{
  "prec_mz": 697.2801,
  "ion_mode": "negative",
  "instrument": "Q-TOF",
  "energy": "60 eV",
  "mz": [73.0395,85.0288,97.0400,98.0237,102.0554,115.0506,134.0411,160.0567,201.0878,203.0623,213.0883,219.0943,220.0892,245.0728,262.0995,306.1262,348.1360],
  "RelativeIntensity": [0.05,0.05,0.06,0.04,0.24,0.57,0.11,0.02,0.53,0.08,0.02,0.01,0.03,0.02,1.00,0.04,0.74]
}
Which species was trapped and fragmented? [2M-H]-. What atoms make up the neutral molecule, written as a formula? C17H20FN3O4. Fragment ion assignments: 348.1360 C17H19FN3O4-; 262.0995 C13H13FN3O2-; 203.0623 C11H8FN2O-; 201.0878 C8H13N2O4-; 134.0411 C8H5FN-; 115.0506 C4H7N2O2-; 102.0554 C4H8NO2-; 97.0400 C4H5N2O-. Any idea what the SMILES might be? CC(=O)NC(Cc1c[nH]c2cc(F)ccc12)C(=O)NCC(C)C(=O)O. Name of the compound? 3-[2-acetamido-3-(6-fluoro-1H-indol-3-yl)propanamido]-2-methylpropanoic acid.
